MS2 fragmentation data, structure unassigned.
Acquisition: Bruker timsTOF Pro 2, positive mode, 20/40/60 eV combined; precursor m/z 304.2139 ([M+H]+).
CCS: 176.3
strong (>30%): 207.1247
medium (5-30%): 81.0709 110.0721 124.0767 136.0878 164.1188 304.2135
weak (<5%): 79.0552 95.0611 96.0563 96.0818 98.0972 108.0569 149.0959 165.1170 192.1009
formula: C16H25N5O
smiles: C1(C)=CCCN(C(=O)NC2CCCN(c3ccnn3C)C2)C1
